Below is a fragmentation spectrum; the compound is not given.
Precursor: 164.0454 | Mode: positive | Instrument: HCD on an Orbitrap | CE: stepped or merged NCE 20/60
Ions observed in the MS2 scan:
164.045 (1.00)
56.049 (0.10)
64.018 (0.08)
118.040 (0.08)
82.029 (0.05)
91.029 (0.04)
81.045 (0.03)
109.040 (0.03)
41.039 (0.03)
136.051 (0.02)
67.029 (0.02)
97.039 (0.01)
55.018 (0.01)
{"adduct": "[M+H]+", "neutral_mass": "163.0382", "fragments": "118.040 C6H4N3+", "formula": "C7H5N3O2", "smiles": "O=C(O)c1cn2cccnc2n1", "name": "Imidazo[1,2-a]pyrimidine-2-carboxylic acid"}
